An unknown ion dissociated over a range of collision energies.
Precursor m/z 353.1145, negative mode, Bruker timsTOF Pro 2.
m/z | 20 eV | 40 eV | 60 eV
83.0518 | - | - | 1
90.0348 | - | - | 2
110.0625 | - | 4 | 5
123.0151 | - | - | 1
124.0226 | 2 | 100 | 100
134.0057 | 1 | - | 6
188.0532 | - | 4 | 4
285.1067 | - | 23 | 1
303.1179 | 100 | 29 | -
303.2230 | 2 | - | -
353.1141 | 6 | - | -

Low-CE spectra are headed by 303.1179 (C16H19N2O2S-); high-CE spectra are headed by 124.0226 (C6H6NS-).
Adduct	[M-H]-
Fragments	303.1179 C16H19N2O2S-, 285.1067 C16H17N2OS-, 124.0226 C6H6NS-
Formula	C17H20F2N2O2S
Smiles	O=C(Nc1ccccc1SC(F)F)C1CCN(C(=O)C2CC2)CC1
